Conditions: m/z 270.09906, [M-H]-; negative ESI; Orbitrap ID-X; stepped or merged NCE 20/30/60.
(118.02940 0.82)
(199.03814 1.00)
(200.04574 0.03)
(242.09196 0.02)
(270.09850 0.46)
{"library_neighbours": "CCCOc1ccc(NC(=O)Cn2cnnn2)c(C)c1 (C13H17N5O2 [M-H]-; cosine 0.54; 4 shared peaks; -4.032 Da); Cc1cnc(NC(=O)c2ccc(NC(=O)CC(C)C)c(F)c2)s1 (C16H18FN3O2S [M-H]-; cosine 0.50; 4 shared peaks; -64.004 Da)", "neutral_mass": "271.1069", "formula": "C13H13N5O2", "class": "Triazolopyrimidines", "smiles": "CCCOc1ccccc1-c1nc2[nH][nH]nc-2c(=O)n1", "name": "Zaprinast"}
